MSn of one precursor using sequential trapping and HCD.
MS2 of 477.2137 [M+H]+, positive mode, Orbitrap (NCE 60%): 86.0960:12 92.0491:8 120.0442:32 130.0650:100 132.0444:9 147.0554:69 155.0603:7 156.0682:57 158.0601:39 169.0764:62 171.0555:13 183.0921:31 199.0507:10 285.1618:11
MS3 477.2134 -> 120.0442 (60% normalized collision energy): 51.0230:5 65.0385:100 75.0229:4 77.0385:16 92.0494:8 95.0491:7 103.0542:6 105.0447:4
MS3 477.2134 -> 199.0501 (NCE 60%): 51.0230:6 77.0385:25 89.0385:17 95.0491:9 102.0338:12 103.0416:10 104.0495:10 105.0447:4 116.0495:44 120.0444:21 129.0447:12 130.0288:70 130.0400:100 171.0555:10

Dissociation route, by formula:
C26H29N4O5+ -(C19H23N3O4)-> C7H6NO+
C26H29N4O5+ -(C15H22N2O3)-> C11H7N2O2+
{"formula": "C26H28N4O5", "smiles": "COC(=O)C(CC1(O)c2ccccc2N2C(=O)C(CC(C)C)NC21)n1cnc2ccccc2c1=O"}
